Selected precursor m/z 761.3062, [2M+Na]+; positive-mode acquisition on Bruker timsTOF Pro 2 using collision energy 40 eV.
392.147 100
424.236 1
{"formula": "C21H23NO5"}
